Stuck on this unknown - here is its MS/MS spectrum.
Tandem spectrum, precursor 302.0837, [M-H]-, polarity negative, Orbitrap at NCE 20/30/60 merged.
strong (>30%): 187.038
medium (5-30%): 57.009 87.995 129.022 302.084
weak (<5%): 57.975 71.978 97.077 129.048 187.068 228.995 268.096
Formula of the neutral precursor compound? C11H18ClN5OS
Annotation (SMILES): CCCCNC(=S)NNC(=O)c1c(Cl)c(C)nn1C
Compound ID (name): N-butyl-2-[(4-chloro-1,3-dimethyl-1H-pyrazol-5-yl)carbonyl]hydrazinecarbothioamide
